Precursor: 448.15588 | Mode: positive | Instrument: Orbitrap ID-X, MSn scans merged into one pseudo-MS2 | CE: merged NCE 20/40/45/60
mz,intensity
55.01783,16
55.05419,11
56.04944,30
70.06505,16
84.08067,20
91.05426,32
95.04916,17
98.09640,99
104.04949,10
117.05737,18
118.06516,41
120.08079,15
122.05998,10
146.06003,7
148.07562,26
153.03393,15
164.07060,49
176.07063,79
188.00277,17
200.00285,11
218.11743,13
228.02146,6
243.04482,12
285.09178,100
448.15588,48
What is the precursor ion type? [M+H]+. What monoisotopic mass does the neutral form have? 447.1480. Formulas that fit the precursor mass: C20H30ClNO6S (+0.8 ppm), C23H27Cl2N3O2 (+1.3 ppm), C18H33Cl2FNO4P (-5.0 ppm); 106 CHNOPSFCl formulas within 5 ppm. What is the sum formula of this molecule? C23H27Cl2N3O2. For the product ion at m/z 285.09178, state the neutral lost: C9H9NO2. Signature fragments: 91.05426 = benzyl/tropylium. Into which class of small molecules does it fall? Organoheterocyclic compounds > Diazinanes > Piperazines. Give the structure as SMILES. O=C1CCc2ccc(OCCCCN3CCN(c4cccc(Cl)c4Cl)CC3)cc2N1. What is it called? Aripiprazole.
